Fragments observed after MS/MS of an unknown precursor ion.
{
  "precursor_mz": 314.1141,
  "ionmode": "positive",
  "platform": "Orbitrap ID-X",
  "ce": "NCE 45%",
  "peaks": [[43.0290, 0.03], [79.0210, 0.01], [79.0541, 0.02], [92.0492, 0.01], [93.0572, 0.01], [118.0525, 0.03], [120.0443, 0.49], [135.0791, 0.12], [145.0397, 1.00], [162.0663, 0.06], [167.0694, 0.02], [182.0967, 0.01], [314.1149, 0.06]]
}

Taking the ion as [M+H]+, the neutral mass is 314.1141 - 1.0073 = 313.1068 Da.
There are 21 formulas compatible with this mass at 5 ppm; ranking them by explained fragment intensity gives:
C9H15N9O2S -0.4 ppm, 99%
C16H15N3O4 +1.8 ppm, 99%
C13H16FN3O5 -1.8 ppm, 99%
Parsimony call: C16H15N3O4 (+1.8 ppm, RDBE 11) beats C9H15N9O2S, which covers the fragments equally but needs more heteroatom kinds.
How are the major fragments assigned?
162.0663 C8H8N3O+, loss of C8H8O3
145.0397 C8H5N2O+, loss of C8H11NO3
135.0791 C7H9N3+, loss of C9H7O4
Fragment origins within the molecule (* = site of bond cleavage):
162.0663 *C(=O)c1ccc(N=C(N)N)cc1
135.0791 *c1ccc(N=C(N)N)cc1
Chemical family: Phenylpropanoids and polyketides > Depsides and depsidones
The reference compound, NC(N)=Nc1ccc(C(=O)Oc2ccc(CC(=O)O)cc2)cc1, has the formula C16H15N3O4.
